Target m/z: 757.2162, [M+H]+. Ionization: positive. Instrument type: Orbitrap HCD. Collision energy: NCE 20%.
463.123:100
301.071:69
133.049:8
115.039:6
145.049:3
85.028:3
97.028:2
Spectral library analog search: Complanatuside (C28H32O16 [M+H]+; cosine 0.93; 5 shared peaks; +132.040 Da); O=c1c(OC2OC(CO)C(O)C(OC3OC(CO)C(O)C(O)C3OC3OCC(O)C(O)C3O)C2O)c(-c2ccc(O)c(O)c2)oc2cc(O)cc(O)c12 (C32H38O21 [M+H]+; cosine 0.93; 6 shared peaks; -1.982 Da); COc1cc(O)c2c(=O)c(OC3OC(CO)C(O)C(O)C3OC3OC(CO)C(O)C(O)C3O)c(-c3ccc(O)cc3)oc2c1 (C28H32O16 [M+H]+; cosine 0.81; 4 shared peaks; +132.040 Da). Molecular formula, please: C33H40O20. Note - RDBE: 14. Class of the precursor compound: Flavonoids. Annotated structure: COc1cc(O)c2c(=O)c(OC3OC(CO)C(O)C(O)C3OC3OCC(O)(CO)C3O)c(-c3ccc(OC4OC(CO)C(O)C(O)C4O)cc3)oc2c1. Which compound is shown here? Complanatoside b. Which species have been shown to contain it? Astragalus complanatus.
